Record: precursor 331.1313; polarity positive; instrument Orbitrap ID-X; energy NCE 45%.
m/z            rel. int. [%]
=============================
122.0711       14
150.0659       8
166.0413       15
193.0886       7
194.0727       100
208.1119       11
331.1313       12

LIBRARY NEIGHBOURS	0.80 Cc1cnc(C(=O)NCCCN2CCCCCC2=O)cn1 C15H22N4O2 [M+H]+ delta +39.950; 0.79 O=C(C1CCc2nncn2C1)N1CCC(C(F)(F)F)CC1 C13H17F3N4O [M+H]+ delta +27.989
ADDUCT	[M+H]+
FORMULA	C17H19ClN4O
RDBE	10
SMILES	C1CC(C(=O)N2CC(C)(C)c3c(Cl)cccc32)Cn2cnnc21
